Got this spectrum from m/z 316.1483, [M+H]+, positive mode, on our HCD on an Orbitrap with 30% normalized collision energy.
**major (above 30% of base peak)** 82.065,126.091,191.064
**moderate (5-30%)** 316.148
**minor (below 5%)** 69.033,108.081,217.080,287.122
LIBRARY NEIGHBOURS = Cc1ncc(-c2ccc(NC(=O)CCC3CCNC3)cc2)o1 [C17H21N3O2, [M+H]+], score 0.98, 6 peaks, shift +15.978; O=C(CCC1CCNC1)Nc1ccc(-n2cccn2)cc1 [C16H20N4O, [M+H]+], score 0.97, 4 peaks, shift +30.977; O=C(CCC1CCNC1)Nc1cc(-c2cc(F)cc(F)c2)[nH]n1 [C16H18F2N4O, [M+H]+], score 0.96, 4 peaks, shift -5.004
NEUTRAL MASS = 315.1405
CANDIDATE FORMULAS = C11H20F3N3O4 (+1.4 ppm), C17H21N3OS (+1.6 ppm), C9H25N5O3S2 (+3.6 ppm), C15H26NO2PS (-3.7 ppm); 16 CHNOPSFCl formulas within 5 ppm
FORMULA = C17H21N3OS
FRAGMENTS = 217.080 C12H13N2S+, 191.064 C10H11N2S+, 126.091 C7H12NO+, 82.065 C5H8N+
SMILES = O=C(CCC1CCNC1)Nc1ccc2nc(C3CC3)sc2c1
